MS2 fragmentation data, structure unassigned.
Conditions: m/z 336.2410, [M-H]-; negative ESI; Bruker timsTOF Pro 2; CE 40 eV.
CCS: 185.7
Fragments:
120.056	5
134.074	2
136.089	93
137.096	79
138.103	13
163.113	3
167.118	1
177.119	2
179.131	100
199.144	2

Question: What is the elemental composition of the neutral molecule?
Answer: C17H31N5O2
Question: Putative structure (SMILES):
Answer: CCC(CC)(CNC(=O)N1CCn2c(C(C)C)nnc2C1C)OC
